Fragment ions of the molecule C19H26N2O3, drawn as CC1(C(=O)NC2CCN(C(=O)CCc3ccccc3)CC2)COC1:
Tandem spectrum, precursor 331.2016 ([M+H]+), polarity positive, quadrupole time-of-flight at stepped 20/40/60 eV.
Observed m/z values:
77.0389:0.07
79.0545:0.07
84.0809:0.60
91.0545:0.19
103.0542:0.06
105.0702:0.67
152.1075:0.03
169.1338:0.06
199.1446:0.88
216.1386:0.10
301.1920:0.04
331.2022:1.00
